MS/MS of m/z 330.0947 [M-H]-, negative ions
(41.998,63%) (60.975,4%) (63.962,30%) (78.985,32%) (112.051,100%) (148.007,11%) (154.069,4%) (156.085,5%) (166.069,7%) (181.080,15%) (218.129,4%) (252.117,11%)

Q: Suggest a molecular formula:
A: C13H21N3O3S2
Q: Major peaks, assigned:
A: 252.117 C12H18N3OS-; 181.080 C9H13N2S-; 78.985 CH3O2S-; 63.962 O2S-; 41.998 CNO-
Q: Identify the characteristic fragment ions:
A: 41.998 = cyanate
Q: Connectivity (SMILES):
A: CCC1CCc2nc(NC(=O)CN(C)S(C)(=O)=O)sc2C1
Q: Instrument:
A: Orbitrap ID-X
Q: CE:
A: NCE 60
